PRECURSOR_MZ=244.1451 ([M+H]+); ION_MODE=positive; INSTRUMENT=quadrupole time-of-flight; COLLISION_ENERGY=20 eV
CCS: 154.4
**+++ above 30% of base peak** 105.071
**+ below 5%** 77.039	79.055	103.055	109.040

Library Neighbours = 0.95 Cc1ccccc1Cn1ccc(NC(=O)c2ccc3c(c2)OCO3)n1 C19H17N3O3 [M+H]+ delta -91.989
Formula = C14H17N3O
Precursor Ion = C14H18N3O+
Smiles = Cc1cc(C(=O)N(C)Cc2ccccc2C)[nH]n1
Name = N,3-dimethyl-N-[(2-methylphenyl)methyl]-1H-pyrazole-5-carboxamide
